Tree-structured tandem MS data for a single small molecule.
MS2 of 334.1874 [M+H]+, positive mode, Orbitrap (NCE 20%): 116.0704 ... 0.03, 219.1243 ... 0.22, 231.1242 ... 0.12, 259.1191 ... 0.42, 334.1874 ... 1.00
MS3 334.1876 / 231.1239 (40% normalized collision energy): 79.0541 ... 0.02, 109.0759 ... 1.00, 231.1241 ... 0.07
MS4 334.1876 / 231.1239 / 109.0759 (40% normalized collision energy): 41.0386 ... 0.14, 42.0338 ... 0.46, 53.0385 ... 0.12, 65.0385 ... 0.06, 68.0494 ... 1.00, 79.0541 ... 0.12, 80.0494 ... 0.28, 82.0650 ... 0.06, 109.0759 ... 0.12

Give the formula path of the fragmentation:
C16H24N5O3+, minus C4H9NO2 gives C12H15N4O+, minus C6H6N2O gives C6H9N2+
Question: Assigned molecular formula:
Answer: C16H23N5O3
Question: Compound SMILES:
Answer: c1(C)cc(C)nn1-c1nc(CC)cc(=O)n1CC(=O)NCCOC
